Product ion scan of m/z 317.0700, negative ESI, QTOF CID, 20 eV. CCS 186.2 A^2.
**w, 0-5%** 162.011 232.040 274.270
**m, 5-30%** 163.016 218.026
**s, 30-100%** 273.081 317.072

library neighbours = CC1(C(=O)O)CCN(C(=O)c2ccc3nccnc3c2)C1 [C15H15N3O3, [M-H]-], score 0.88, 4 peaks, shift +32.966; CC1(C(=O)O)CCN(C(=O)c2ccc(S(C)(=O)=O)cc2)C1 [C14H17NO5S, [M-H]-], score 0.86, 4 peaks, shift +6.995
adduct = [M-H]-
neutral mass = 318.0771
candidate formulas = C13H18O7S (-0.1 ppm), C16H15ClN2O3 (+0.5 ppm), C9H21Cl2N4O2P (-2.0 ppm), C14H19FO3S2 (+4.1 ppm); 75 CHNOPSFCl formulas within 10 ppm
formula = C16H15ClN2O3
fragments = 273.081 C15H14ClN2O-, 162.011 C9H5ClN-
groups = carboxylic acid, amide, benzene ring, pyridine, piperidine, aryl chloride
smiles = c1c(Cl)ccc2ccc(C(=O)N3CCCC(C(=O)O)C3)nc12
name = 1-(7-chloroquinoline-2-carbonyl)piperidine-3-carboxylic acid
